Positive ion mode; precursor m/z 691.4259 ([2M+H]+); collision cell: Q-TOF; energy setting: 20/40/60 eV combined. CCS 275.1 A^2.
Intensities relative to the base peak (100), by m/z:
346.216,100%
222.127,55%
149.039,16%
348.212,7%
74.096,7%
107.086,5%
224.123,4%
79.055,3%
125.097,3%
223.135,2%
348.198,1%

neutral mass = 345.2086
formula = C16H31N3O3S
precursor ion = C32H63N6O6S2+
fragments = 346.216 C16H32N3O3S+, 222.127 C8H20N3O2S+, 107.086 C8H11+, 74.096 C4H12N+
groups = amide; sulfonamide; piperazine
smiles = CCN(CC)S(=O)(=O)N1CCN(C(=O)CCC2CCCC2)CC1
